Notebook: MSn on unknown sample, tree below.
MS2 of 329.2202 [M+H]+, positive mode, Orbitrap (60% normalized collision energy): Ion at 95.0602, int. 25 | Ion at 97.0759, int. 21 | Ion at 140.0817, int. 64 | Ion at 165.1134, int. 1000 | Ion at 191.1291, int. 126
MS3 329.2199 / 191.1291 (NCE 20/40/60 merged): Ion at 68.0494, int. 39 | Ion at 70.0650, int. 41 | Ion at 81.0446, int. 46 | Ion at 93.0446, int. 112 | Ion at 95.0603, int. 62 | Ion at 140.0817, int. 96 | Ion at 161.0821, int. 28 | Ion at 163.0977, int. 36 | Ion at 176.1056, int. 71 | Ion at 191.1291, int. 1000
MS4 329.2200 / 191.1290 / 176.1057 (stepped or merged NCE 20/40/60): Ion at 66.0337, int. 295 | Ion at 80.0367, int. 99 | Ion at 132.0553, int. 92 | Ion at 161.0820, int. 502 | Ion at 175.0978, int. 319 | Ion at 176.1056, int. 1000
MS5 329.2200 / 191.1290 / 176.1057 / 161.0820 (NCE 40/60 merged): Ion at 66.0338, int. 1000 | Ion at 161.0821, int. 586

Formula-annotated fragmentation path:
C16H25N8+, minus C6H10N4 gives C10H15N4+, minus CH3 gives C9H12N4+, minus CH3 gives C8H9N4+
State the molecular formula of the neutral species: C16H24N8
Molecular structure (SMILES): CN(C)c1ccnc(N2CCN(c3nccc(N(C)C)n3)CC2)n1
